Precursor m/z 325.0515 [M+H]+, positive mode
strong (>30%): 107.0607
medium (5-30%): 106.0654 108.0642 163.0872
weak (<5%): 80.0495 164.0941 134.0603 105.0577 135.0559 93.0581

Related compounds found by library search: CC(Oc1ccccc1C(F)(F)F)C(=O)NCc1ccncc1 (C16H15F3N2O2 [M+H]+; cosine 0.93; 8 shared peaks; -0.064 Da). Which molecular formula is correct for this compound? C15H14Cl2N2O2. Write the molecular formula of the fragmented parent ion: C15H15Cl2N2O2+. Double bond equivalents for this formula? 9. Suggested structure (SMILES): CC(Oc1ccc(Cl)cc1Cl)C(=O)NCc1cccnc1. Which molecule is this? 2-(2,4-dichlorophenoxy)-N-[(pyridin-3-yl)methyl]propanamide. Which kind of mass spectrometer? Bruker timsTOF Pro 2. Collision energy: 40 eV. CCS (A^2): 169.1.
